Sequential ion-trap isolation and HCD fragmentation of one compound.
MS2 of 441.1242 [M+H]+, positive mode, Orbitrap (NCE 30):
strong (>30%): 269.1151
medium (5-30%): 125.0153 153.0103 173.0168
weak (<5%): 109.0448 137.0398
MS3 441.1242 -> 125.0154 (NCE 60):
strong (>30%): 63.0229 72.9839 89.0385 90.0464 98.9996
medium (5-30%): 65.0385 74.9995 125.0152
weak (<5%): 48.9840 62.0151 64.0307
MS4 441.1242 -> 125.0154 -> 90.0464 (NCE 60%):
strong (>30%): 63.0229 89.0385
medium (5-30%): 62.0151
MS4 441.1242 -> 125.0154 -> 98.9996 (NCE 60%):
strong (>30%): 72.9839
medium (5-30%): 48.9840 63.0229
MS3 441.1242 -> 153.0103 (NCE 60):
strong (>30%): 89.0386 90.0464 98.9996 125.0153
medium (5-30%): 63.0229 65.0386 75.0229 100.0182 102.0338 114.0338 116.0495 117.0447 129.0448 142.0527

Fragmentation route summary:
C21H19ClFN6O2+ -(C14H13FN6O2)-> C7H6Cl+ -(Cl)-> C7H6+
C21H19ClFN6O2+ -(C14H13FN6O2)-> C7H6Cl+ -(C2H2)-> C5H4Cl+
C21H19ClFN6O2+ -(C13H13FN6O)-> C8H6ClO+
Proposed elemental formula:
C21H18ClFN6O2
State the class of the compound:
Diazines / Pyrimidines and pyrimidine derivatives
Which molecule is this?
Ravoxertinib
Structural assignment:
Cn1nccc1Nc1nccc(-c2ccn(C(CO)c3ccc(Cl)c(F)c3)c(=O)c2)n1
